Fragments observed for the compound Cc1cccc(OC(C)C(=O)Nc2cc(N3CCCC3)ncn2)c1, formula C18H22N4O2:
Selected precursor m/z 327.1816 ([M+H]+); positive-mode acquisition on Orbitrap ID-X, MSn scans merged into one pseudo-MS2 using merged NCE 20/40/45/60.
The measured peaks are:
m/z 52.0181 = 104 [C3H2N+] / 55.0542 = 93 [C4H7+] / 67.0290 = 60 / 79.0290 = 202 [C4H3N2+] / 81.0446 = 317 [C4H5N2+] / 108.0555 = 226 [C5H6N3+] / 121.0759 = 247 / 135.0664 = 457 [C6H7N4+] / 136.0743 = 73 [C6H8N4+] / 164.1056 = 117 [C8H12N4+] / 165.1135 = 55 [C8H13N4+] / 191.0930 = 271 [C9H11N4O+] / 191.1291 = 1000 [C10H15N4+] / 219.1241 = 189 [C11H15N4O+] / 220.1319 = 52 / 327.1816 = 71 [C18H23N4O2+]
